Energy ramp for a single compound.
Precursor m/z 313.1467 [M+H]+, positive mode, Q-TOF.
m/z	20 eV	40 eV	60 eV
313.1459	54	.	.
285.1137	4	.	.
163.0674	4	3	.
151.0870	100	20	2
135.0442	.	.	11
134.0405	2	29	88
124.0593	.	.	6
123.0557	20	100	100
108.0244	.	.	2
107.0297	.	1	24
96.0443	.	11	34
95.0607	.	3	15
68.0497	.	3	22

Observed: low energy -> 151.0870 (C8H11N2O+) base peak; high energy -> 123.0557 (C6H7N2O+) base peak.
{"formula": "C17H17FN4O", "smiles": "CCOc1ncnc2c1CN(Cc1ccc(C#N)cc1F)CC2"}
